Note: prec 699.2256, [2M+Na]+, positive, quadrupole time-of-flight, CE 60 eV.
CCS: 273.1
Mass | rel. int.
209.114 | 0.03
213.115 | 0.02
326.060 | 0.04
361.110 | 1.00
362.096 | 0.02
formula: C18H15FN4O2
